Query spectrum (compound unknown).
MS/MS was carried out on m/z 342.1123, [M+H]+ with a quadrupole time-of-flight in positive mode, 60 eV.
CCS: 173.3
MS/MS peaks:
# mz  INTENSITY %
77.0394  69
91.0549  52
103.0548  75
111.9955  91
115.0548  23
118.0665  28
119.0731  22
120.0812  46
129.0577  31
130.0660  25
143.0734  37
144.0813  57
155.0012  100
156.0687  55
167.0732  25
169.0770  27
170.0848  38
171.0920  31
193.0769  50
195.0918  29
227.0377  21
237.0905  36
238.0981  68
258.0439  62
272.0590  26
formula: C17H16ClN5O
smiles: NC(=O)c1cnc(NCc2cccc(Cn3cccn3)c2)c(Cl)c1
